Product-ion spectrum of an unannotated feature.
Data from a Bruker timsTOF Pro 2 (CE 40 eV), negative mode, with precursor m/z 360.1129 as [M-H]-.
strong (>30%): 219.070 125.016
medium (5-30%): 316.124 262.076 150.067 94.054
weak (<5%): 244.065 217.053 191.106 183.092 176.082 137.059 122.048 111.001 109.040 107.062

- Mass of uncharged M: 361.1193
- Ion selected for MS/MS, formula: C18H19ClN3O3-
- Which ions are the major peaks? 316.124 C17H19ClN3O-; 219.070 C12H12ClN2-; 125.016 C7H6Cl-
- m/z 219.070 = C12H12ClN2-
- What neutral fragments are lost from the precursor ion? CO2 (carbon dioxide) to 316.124
- Provide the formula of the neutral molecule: C18H20ClN3O3
- What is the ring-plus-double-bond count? 10
- What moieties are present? carboxylic acid, amide, benzene ring, pyrrolidine, pyrazole, aryl chloride
- Give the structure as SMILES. Cc1nn(Cc2ccc(Cl)cc2)c(C)c1C(=O)N1CCC(C(=O)O)C1
